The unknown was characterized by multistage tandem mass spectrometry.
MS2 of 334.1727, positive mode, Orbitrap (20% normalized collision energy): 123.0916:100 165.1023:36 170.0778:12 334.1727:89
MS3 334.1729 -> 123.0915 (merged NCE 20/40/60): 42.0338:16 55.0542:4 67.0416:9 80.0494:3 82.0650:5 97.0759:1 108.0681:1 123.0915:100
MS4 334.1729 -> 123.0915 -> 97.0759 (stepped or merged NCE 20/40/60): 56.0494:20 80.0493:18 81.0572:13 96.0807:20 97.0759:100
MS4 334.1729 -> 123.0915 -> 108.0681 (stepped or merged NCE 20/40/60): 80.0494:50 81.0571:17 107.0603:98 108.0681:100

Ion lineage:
C18H22F2N3O+ -(C11H11F2NO)-> C7H11N2+ -(C2H2)-> C5H9N2+
C18H22F2N3O+ -(C11H11F2NO)-> C7H11N2+ -(CH3)-> C6H8N2+
- Anyone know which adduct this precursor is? [M+H]+
- Provide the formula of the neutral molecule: C18H21F2N3O
- Candidate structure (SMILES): Cc1n[nH]c(C)c1C(C)CC(=O)N1CCc2c(F)ccc(F)c2C1
